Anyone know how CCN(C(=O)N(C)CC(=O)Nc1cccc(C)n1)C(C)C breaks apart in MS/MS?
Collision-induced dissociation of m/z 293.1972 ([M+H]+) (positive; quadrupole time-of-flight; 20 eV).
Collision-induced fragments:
**Big peaks, above 30% of base peak** 72.0448, 114.0922, 185.1292, 206.0929
**Mid-size peaks, 5-30%** 157.1344, 293.1974
**Small peaks, below 5%** 109.0770, 135.0558, 149.0715, 162.1047
